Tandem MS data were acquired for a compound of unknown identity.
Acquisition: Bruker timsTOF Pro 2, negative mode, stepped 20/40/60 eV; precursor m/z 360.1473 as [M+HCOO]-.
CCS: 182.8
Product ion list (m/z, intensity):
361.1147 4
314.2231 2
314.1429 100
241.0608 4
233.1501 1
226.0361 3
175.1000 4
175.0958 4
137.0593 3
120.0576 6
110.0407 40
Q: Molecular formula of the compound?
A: C16H18FN5O
Q: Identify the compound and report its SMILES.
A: Nc1nccnc1C(=O)N1CCC(Nc2ccc(F)cc2)CC1
